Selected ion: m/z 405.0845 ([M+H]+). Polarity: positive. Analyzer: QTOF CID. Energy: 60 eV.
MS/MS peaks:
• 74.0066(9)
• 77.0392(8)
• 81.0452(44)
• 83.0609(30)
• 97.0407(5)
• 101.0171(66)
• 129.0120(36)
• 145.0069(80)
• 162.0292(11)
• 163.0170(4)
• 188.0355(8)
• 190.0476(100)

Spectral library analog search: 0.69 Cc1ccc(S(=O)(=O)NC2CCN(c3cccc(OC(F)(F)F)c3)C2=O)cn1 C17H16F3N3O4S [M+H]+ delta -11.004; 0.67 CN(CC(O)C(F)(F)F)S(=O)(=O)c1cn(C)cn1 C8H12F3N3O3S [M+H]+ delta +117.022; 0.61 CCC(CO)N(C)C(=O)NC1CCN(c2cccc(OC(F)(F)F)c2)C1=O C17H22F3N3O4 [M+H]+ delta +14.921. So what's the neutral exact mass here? 404.0766. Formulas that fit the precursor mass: C20H15ClF6 (+1.4 ppm), C15H15F3N4O4S (+1.5 ppm), C11H21ClF4N2O5S (-5.8 ppm), C19H7F3N8 (+6.5 ppm); 236 CHNOPSFCl formulas within 10 ppm. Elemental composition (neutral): C15H15F3N4O4S. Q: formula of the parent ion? C15H16F3N4O4S+. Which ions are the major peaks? 190.0476 C8H7F3NO+; 145.0069 C4H5N2O2S+; 101.0171 C3H5N2S+. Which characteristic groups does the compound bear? lactam; sulfonamide; benzene ring; imidazole; trifluoromethyl. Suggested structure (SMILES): Cn1cnc(S(=O)(=O)NC2CCN(c3cccc(OC(F)(F)F)c3)C2=O)c1.
